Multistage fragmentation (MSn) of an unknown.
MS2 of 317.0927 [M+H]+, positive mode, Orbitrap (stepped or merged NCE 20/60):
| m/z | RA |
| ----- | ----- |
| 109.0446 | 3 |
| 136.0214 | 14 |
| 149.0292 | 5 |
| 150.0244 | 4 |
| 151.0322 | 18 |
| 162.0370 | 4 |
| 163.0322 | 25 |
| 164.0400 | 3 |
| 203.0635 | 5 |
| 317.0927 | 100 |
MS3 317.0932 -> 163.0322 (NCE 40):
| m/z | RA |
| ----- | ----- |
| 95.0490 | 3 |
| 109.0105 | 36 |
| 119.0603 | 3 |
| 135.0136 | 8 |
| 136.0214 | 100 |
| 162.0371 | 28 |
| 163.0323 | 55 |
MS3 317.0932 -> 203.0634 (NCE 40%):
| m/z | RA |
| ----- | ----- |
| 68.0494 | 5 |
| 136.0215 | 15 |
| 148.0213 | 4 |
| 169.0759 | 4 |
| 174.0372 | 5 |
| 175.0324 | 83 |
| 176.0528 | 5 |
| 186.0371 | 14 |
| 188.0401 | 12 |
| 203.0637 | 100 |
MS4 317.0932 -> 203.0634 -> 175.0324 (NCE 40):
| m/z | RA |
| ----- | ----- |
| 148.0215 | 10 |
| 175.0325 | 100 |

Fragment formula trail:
C14H16F3N2OS+ -(C6H9F3O)-> C8H7N2S+
C14H16F3N2OS+ -(C3H5F3O)-> C11H11N2S+ -(C2H4)-> C9H7N2S+
Deduce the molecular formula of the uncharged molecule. C14H15F3N2OS. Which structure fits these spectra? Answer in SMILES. OC(C1CCN(c2nc3ccccc3s2)CC1)C(F)(F)F.
